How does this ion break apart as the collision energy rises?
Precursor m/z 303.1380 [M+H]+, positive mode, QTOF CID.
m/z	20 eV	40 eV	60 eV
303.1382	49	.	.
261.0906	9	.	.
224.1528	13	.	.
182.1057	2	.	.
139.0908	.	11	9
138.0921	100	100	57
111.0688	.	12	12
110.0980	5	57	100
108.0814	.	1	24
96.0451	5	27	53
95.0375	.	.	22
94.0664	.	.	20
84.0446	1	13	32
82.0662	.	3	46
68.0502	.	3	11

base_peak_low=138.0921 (C8H12NO+); base_peak_high=110.0980 (C7H12N+)
What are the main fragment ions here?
224.1528 C12H20N2O2+; 138.0921 C8H12NO+; 111.0688 C6H9NO+; 110.0980 C7H12N+; 108.0814 C7H10N+; 96.0451 C5H6NO+; 95.0375 C5H5NO+; 94.0664 C6H8N+
Formula:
C13H22N2O4S
Structure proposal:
CC1CC1N1CC(NC(=O)C(C)(C)S(C)(=O)=O)CC1=O
What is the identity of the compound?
2-methanesulfonyl-2-methyl-N-[1-(2-methylcyclopropyl)-5-oxopyrrolidin-3-yl]propanamide
